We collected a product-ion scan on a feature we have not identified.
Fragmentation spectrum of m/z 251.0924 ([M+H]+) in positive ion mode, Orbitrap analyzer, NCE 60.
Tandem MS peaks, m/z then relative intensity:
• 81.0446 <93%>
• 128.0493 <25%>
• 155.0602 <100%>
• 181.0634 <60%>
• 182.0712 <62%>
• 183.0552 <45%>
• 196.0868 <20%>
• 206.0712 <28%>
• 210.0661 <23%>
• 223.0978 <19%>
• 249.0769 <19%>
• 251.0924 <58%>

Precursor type [M+H]+; M(neutral) = 251.0924 - 1.0073 = 250.0851 Da.
Filtering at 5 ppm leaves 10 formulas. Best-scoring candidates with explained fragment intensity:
C10H15FO6 -0.6 ppm, 8%
C14H10N4O -1.3 ppm, 100%
C6H12ClFN8 -2.5 ppm, 62%
C9H10F4N4 +3.9 ppm, 43%
C7H7FN10 +4.8 ppm, 69%
The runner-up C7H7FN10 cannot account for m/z 206.0712, which C14H10N4O explains as C13H8N3+.
C14H10N4O was retained as the molecular formula: -1.3 ppm, RDBE 12, best fragment agreement.
Going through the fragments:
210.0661 C12H8N3O+, loss of acetonitrile (C2H3N)
206.0712 C13H8N3+, loss of CH3NO
196.0868 C12H10N3+, loss of C2HNO
182.0712 C11H8N3+, loss of C3H3NO
181.0634 C11H7N3+, loss of C3H4NO
Likely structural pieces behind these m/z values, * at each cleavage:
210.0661 *c1[nH]c(=O)c(*)cc1-c1ccc2nccn2c1
Name: Olprinone; Formula: C14H10N4O; SMILES: Cc1[nH]c(=O)c(C#N)cc1-c1ccc2nccn2c1
Isomers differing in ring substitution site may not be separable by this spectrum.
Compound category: Pyridines and derivatives / Bipyridines and oligopyridines
